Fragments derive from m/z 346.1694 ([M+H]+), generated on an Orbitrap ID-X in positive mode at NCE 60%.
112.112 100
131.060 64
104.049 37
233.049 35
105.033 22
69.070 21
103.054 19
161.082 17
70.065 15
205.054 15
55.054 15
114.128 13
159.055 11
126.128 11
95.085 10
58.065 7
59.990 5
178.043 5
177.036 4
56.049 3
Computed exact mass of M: 345.1623
Formulas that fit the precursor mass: C17H23N5OS (-0.6 ppm), C18H29Cl2NO (-1.4 ppm), C19H24ClN3O (+3.9 ppm), C15H30Cl2FNO2 (-4.7 ppm); 23 CHNOPSFCl formulas within 5 ppm
Composition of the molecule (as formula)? C17H23N5OS
Assigned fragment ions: 233.049 C10H9N4OS+, 112.112 C7H14N+, 105.033 C7H5O+, 104.049 C7H6N+, 69.070 C5H9+
Top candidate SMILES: c1cccc(-c2nnc(SCC(=O)N3C(C)CCCC3C)n2N)c1
